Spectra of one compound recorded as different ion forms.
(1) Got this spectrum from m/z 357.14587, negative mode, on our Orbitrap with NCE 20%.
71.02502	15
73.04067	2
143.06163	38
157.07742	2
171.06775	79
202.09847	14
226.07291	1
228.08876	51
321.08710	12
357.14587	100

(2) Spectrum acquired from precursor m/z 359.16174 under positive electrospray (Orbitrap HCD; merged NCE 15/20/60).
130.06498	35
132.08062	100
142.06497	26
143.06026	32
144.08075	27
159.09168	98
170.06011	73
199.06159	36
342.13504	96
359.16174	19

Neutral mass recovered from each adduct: 358.1531 from 357.14587 as [M-H]-; 358.1545 from 359.16174 as [M+H]+.
FORMULA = C20H18N6O
FRAGMENTS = from the [M+H]+ precursor, 342.13504 C20H16N5O+; 199.06159 C10H7N4O+; 170.06011 C11H8NO+; 159.09168 C10H11N2+; 132.08062 C9H10N+
SMILES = NC(Cc1c[nH]c2ccccc12)C(=O)NN=Cc1ccc2nccnc2c1
NAME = Rhosin
